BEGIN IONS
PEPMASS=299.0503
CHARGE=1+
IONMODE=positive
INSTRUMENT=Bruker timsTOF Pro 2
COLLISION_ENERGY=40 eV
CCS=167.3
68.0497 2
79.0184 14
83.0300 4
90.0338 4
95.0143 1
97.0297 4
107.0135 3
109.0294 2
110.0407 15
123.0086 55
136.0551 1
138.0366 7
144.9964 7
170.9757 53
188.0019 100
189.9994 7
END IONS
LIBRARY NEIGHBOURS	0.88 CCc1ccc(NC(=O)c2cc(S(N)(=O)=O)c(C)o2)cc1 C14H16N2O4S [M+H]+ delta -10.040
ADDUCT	[M+H]+
NEUTRAL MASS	298.0424
CANDIDATE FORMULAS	C12H11FN2O4S (+2.2 ppm), C10H13F3N2OS2 (+3.0 ppm), C8H16ClN4O2PS (+3.4 ppm), C13H12F2N2S2 (+6.8 ppm), C12H14ClF3OS (+8.1 ppm); 66 CHNOPSFCl formulas within 10 ppm
FORMULA	C12H11FN2O4S
FRAGMENTS	188.0019 C6H6NO4S+; 170.9757 C6H3O4S+; 110.0407 C6H5FN+
SMILES	Cc1oc(C(=O)Nc2ccccc2F)cc1S(N)(=O)=O
